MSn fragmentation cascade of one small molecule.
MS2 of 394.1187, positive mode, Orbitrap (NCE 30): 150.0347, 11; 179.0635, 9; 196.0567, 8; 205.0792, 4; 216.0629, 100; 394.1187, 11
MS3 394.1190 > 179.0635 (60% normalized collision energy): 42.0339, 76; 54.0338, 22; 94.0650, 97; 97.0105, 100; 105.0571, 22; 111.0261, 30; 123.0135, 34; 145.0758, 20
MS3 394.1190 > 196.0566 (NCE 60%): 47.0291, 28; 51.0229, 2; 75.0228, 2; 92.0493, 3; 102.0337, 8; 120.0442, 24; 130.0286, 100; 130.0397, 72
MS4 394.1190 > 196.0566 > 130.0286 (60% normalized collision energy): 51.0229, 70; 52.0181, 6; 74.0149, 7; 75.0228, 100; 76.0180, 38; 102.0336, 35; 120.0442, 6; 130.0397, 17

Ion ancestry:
C19H19F3N3OS+ -(C10H8F3NO)-> C9H11N2S+
C19H19F3N3OS+ -(C9H11FN2S)-> C10H8F2NO+ -(C2H4F2)-> C8H4NO+
- Adduct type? [M+H]+
- what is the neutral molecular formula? C19H18F3N3OS
- Putative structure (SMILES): c1ccc(-c2c(C)nn(CCNC(=O)c3ccccc3C(F)(F)F)c2C)s1
